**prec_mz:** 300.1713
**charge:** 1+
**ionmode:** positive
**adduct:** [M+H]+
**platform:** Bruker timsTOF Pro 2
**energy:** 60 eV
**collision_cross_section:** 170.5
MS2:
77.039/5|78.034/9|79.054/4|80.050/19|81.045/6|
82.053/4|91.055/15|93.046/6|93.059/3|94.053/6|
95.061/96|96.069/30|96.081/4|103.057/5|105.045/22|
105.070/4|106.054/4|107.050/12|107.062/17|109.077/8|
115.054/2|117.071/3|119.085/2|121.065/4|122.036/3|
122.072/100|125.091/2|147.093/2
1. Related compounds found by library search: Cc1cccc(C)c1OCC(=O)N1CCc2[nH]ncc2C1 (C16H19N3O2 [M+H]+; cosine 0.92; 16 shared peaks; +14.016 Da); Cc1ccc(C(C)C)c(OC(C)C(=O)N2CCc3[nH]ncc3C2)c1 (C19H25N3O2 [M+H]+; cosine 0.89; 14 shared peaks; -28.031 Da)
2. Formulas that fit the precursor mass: C12H24F3N3S (-0.9 ppm), C17H21N3O2 (+2.2 ppm), C12H19F2N7 (-9.9 ppm); 22 CHNOPSFCl formulas within 10 ppm
3. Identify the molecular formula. C17H21N3O2
4. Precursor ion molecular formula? C17H22N3O2+
5. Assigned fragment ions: 122.072 C6H8N3+; 107.062 C6H7N2+; 107.050 C7H7O+; 105.045 C6H5N2+; 96.069 C5H8N2+; 95.061 C5H7N2+; 91.055 C7H7+; 80.050 C5H6N+
6. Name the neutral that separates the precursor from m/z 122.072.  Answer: C11H14O2
7. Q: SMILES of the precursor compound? CC(C)c1ccc(OCC(=O)N2CCc3[nH]ncc3C2)cc1
8. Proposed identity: 2-[4-(propan-2-yl)phenoxy]-1-{1H,4H,5H,6H,7H-pyrazolo[4,3-c]pyridin-5-yl}ethan-1-one
